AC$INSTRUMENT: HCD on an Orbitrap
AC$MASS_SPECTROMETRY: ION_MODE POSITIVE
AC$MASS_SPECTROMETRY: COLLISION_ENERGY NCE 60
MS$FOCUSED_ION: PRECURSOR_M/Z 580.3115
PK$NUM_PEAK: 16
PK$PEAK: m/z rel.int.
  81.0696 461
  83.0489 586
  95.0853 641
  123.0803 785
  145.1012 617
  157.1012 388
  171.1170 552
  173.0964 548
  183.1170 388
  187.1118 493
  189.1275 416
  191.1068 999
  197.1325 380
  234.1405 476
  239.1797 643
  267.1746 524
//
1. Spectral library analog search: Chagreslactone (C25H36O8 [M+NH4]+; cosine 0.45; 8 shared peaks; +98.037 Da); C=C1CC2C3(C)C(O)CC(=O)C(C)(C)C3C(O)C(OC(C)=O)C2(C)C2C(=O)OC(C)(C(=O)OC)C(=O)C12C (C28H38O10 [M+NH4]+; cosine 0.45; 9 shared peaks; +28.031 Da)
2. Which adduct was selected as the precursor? [M+NH4]+
3. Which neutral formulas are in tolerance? C30H42O10 (-0.2 ppm), C29H38ClF3N6 (-3.9 ppm), C28H41F3O8 (+4.1 ppm); 184 CHNOPSFCl formulas within 5 ppm
4. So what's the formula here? C30H42O10
5. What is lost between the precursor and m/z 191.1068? C18H31NO8
6. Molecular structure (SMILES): CCCC(=O)OC1C(C)CC2(OC(C)=O)C(=O)C3(C)C4CC(C)(C)C(OC(C)=O)C4C(=O)C3(C)C(OC(C)=O)C12
